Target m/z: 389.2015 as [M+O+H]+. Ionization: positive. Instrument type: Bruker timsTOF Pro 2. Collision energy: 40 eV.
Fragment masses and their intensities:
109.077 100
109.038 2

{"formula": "C20H28N4OS", "smiles": "CC(=O)N(Cc1ccsc1)C1CC12CCN(Cc1cn(C)nc1C)CC2"}
